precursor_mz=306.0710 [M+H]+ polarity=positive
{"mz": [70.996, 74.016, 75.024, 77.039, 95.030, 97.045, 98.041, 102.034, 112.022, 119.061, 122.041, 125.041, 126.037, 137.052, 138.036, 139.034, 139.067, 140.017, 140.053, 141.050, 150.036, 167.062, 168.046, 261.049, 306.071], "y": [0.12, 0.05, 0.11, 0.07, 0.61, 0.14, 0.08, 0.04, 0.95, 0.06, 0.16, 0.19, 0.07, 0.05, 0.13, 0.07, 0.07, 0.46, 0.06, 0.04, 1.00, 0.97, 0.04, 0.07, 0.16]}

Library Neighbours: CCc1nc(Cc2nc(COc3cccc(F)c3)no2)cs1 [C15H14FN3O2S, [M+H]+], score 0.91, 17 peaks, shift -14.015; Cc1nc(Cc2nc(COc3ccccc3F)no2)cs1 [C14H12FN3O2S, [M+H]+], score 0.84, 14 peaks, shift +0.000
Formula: C14H12FN3O2S
Precursor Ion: C14H13FN3O2S+
Groups: benzene ring; thiazole; aryl fluoride
Smiles: Cc1nc(Cc2nc(COc3cccc(F)c3)no2)cs1
Instrument: Bruker timsTOF Pro 2
Collision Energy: 20/40/60 eV combined
Ccs: 163.8
